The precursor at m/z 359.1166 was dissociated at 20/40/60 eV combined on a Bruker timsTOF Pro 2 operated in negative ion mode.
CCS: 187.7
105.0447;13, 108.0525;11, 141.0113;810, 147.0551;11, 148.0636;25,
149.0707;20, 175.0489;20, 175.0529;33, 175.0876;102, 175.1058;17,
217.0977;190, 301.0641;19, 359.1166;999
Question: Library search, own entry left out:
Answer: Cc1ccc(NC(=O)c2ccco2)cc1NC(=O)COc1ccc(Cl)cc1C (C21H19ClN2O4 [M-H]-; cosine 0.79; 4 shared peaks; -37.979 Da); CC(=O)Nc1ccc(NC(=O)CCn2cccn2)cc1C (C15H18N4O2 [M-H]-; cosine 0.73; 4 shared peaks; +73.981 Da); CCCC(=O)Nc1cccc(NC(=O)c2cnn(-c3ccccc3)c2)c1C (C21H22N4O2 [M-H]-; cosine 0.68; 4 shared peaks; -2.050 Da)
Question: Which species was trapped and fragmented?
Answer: [M-H]-
Question: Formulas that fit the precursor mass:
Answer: C18H21N2O4P (0.0 ppm), C19H21ClN2O3 (-0.5 ppm), C17H17F5N2O (-6.2 ppm), C11H26Cl2N6OS (-7.5 ppm), C13H13FN10O2 (+8.8 ppm); 97 CHNOPSFCl formulas within 10 ppm
Question: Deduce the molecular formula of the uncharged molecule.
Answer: C19H21ClN2O3
Question: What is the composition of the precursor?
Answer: C19H20ClN2O3-
Question: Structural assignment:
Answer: CC(=O)Nc1ccc(NC(=O)CCCOc2ccc(Cl)cc2C)cc1
Question: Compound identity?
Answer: 4-(4-chloro-2-methylphenoxy)-N-(4-acetamidophenyl)butanamide
